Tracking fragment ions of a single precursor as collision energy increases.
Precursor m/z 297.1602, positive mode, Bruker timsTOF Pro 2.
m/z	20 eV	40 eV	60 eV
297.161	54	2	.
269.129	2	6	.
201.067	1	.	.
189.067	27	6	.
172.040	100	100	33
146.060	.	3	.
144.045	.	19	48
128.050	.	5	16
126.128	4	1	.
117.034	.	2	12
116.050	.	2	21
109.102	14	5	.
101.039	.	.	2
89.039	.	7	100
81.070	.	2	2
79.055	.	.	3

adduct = [M+H]+
formula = C18H20N2O2
smiles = O=C(NCC1(C2CC2)CCC1)c1c[nH]c(=O)c2ccccc12
name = N-[(1-cyclopropylcyclobutyl)methyl]-1-oxo-1,2-dihydroisoquinoline-4-carboxamide
